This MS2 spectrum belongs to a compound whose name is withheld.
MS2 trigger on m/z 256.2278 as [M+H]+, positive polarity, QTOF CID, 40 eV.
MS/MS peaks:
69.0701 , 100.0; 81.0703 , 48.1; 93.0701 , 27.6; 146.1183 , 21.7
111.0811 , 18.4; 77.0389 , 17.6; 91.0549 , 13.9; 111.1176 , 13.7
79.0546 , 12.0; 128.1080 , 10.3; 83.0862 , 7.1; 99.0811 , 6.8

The [M+H]+ assignment implies a neutral mass of 256.2278 - 1.0073 = 255.2205 Da.
No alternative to C15H29NO2 lies within 10 ppm; its error is +2.7 ppm and RDBE is 2.
My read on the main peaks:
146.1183 C7H16NO2+, loss of C8H14
111.1176 C8H15+, loss of C7H15NO2
111.0811 C7H11O+, loss of C8H19NO
93.0701 C7H9+, loss of C8H21NO2
91.0549 C7H7+, loss of C8H23NO2
81.0703 C6H9+, loss of C9H21NO2
79.0546 C6H7+, loss of C9H23NO2
77.0389 C6H5+, loss of C9H25NO2
69.0701 C5H9+, loss of C10H21NO2
Fragment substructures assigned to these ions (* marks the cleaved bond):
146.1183 *NCC1(CCO)CCOC1
111.1176 *C1CCCC(C)C1C
111.0811 *CCC1(C*)CCOC1
81.0703 *CCC(C)C(*)C
Output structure CC1CCCC(NCC2(CCO)CCOC2)C1C, formula C15H29NO2.
